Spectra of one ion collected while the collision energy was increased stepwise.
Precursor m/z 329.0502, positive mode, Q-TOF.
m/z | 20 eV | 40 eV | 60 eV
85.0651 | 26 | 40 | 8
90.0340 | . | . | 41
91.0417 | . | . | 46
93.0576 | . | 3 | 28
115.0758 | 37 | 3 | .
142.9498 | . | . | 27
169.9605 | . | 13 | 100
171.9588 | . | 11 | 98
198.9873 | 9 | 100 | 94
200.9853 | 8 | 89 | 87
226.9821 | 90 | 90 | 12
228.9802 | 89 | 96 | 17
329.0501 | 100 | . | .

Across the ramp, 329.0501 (C13H18BrN2O3+) is the base peak at the low end and 169.9605 (C6H5BrN+) at the high end.
{"adduct": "[M+H]+", "fragments": "226.9821 C8H8BrN2O+, 198.9873 C7H8BrN2+, 169.9605 C6H5BrN+, 115.0758 C6H11O2+, 93.0576 C6H7N+, 91.0417 C6H5N+, 90.0340 C6H4N+, 85.0651 C5H9O+", "formula": "C13H17BrN2O3", "smiles": "c1nc(NC(=O)COCC2CCCO2)cc(C)c1Br"}
